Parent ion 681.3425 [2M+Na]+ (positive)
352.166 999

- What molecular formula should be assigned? C16H20FN7
- MS2 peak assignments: 352.166 C16H20FN7Na+
- Instrument: Bruker timsTOF Pro 2
- Collision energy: 20 eV
- Collision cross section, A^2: 261.5
